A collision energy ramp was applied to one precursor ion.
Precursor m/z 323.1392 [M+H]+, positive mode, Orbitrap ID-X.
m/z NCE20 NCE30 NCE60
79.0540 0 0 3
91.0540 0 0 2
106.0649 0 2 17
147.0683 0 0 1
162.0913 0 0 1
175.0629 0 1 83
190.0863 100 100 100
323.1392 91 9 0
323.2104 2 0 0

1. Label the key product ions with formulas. 190.0863 C11H12NO2+, 175.0629 C10H9NO2+, 106.0649 C7H8N+
2. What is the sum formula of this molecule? C19H18N2O3
3. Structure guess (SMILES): Cc1cc(=O)c2cccc(OC)c2n1CC(=O)Nc1ccccc1
